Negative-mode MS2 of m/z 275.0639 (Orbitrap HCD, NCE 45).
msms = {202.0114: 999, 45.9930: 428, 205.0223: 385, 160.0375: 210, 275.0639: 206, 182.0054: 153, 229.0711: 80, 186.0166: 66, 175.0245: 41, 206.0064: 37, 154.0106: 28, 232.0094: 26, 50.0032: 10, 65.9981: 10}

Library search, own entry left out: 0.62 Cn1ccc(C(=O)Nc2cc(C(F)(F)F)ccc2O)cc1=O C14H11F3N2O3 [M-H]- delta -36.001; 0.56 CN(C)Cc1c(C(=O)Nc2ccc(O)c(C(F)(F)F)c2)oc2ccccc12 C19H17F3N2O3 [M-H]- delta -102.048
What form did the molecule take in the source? [M-H]-
State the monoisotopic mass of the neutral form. 276.0722
Based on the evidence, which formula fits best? C11H11F3N2O3
Assign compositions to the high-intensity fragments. 229.0711 C11H10F3NO-; 160.0375 C7H5F3N-; 45.9930 NO2-
Compound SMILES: CC(C)C(=O)Nc1ccc([N+](=O)[O-])c(C(F)(F)F)c1
Name: flutamide
